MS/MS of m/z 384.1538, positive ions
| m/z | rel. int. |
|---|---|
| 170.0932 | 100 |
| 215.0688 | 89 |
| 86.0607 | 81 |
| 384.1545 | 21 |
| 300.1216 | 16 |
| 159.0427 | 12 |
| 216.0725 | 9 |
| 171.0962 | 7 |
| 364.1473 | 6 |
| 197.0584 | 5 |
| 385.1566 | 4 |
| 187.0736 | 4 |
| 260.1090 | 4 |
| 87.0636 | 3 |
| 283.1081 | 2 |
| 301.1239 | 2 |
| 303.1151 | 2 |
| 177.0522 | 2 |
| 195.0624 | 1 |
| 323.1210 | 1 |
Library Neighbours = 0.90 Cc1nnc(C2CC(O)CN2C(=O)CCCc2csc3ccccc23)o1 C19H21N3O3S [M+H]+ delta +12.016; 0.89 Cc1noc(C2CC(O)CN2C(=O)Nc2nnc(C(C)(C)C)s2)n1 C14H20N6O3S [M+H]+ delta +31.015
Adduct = [M+H]+
Formula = C18H20F3N3O3
Smiles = Cc1noc(C2COCCN2C(=O)CCCc2cccc(C(F)(F)F)c2)n1
Instrument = Bruker timsTOF Pro 2
Collision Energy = 20 eV
Ccs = 176.2
